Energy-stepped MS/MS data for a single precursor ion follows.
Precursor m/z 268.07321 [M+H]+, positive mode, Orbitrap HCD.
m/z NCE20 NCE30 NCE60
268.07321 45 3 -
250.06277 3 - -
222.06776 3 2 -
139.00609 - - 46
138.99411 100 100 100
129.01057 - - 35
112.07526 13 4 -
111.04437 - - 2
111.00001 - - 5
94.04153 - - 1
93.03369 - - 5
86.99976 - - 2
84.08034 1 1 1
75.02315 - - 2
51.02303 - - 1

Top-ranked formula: C13H14ClNO3. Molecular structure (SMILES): O=C(O)C1CCN(C(=O)c2ccc(Cl)cc2)CC1.
